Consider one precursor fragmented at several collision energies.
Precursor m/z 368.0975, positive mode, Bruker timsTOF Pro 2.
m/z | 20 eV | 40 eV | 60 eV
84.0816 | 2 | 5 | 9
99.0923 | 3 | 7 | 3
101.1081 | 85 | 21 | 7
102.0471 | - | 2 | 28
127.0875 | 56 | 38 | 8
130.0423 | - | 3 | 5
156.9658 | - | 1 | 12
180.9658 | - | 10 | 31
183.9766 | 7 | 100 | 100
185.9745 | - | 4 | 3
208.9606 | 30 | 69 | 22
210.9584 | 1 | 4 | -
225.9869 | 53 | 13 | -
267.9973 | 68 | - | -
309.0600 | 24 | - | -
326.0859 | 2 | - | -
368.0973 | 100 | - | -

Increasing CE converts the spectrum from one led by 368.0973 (C16H23BrN3O2+) to one led by 183.9766 (C7H7BrN+).
Which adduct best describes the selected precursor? [M+H]+. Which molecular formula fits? C16H22BrN3O2. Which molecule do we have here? N-[1-(4-bromophenyl)-3-(2-methylpiperazin-1-yl)-3-oxopropyl]acetamide. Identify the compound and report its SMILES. CC(=O)NC(CC(=O)N1CCNCC1C)c1ccc(Br)cc1.
